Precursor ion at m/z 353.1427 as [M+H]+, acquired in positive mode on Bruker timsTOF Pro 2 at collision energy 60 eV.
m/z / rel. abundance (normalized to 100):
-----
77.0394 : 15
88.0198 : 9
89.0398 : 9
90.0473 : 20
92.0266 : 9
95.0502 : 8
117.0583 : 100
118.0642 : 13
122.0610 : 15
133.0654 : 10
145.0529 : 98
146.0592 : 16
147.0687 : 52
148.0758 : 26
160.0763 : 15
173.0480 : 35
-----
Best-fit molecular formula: C16H18F2N4O3
Best-matching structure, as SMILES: COc1ccc(-n2nnc(C(=O)N3CCC(OC(F)F)C3)c2C)cc1
